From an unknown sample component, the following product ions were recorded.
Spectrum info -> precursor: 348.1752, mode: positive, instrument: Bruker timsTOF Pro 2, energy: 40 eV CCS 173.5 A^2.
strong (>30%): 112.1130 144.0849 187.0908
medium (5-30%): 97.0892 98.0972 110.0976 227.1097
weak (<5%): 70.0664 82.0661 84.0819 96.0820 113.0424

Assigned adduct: [M+H]+. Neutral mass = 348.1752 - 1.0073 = 347.1679 Da.
Formula: C18H25N3O2S, +3.4 ppm, RDBE 8 (one of 48 candidates at 10 ppm).
Assigned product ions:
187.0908 C8H15N2OS+, loss of C10H11NO
144.0849 C7H14NS+, loss of C11H12N2O2
112.1130 C7H14N+, loss of C11H12N2O2S
110.0976 C7H12N+, loss of C11H14N2O2S
97.0892 C6H11N+, loss of C12H15N2O2S
Here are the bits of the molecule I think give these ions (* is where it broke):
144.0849 *SCC1CCCN(C)C1
112.1130 *CC1CCCN(C)C1
110.0976 *CC1CCCN(C)C1
97.0892 *C1CCCN(C)C1
Match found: C18H25N3O2S / Cc1ccc(C)c(OCc2nnc(SCC3CCCN(C)C3)o2)c1
